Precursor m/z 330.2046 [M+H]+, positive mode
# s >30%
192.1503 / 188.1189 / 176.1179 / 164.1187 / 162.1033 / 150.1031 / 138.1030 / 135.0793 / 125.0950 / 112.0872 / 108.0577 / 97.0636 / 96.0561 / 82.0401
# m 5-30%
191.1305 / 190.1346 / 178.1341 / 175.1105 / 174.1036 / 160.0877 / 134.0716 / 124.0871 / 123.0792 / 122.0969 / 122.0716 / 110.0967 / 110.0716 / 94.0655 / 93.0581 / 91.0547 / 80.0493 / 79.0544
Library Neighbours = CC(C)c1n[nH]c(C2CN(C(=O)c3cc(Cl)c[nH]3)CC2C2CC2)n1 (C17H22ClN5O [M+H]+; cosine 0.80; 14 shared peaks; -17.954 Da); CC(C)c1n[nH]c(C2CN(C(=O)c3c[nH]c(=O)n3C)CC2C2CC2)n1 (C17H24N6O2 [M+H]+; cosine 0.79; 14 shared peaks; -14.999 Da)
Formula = C16H23N7O
Fragments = 176.1179 C10H14N3+; 162.1033 C9H12N3+; 150.1031 C8H12N3+
Rdbe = 9
Smiles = c1(C2CN(C(=O)Cn3nccn3)CC2C2CC2)nc(C(C)C)n[nH]1
Instrument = Bruker timsTOF Pro 2
Collision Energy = 60 eV
